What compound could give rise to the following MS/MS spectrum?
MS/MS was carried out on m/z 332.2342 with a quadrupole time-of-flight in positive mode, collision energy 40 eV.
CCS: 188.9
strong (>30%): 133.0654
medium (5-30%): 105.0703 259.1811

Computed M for [M+H]+: 332.2342 - 1.0073 = 331.2269
Of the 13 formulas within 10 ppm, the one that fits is C19H29N3O2 (+2.9 ppm, RDBE 7).
Fragment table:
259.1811 C16H23N2O+, loss of C3H7NO
133.0654 C9H9O+, loss of C10H21N3O
105.0703 C8H9+, loss of C11H21N3O2
For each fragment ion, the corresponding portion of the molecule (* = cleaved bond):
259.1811 *CN1CCC(CNC(=O)c2c(C)cccc2C)CC1
133.0654 *C(=O)c1c(C)cccc1C
105.0703 *c1c(C)cccc1C
Identified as N-({1-[(dimethylcarbamoyl)methyl]piperidin-4-yl}methyl)-2,6-dimethylbenzamide (C19H29N3O2); SMILES: Cc1cccc(C)c1C(=O)NCC1CCN(CC(=O)N(C)C)CC1
